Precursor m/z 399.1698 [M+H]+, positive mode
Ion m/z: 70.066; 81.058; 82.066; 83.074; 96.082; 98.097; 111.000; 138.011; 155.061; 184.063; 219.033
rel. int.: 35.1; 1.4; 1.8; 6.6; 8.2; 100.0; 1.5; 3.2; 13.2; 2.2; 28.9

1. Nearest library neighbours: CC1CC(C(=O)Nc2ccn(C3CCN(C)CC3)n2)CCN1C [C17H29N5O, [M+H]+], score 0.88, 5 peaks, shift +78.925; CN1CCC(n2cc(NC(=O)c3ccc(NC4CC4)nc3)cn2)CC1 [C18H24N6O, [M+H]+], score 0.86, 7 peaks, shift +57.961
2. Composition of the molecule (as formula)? C20H23ClN6O
3. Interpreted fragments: 219.033 C11H8ClN2O+, 155.061 C10H7N2+, 98.097 C6H12N+, 96.082 C6H10N+, 70.066 C4H8N+
4. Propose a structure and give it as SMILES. Cc1cn(-c2ccccc2Cl)nc1C(=O)Nc1cnn(C2CCN(C)CC2)c1
5. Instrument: Bruker timsTOF Pro 2
6. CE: 60 eV
7. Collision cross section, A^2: 210.2
